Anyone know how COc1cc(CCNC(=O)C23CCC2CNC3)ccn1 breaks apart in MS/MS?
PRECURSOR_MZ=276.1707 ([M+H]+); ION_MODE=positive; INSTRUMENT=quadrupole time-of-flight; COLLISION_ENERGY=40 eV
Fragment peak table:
peak_mz   RA        ion
136.0765  100       C8H10NO+
96.0819   32        C6H10N+
104.0506  20        C7H6N+
94.0662   11        C6H8N+
124.0769  8         C7H10NO+
121.0532  5         C7H7NO+
77.0402   5         C6H5+
81.0584   3         C5H7N+
122.0605  3         C7H8NO+
153.1029  3         C8H13N2O+
79.0555   2         C6H7+
80.0509   2         C5H6N+
Ion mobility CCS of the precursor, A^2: 165.1
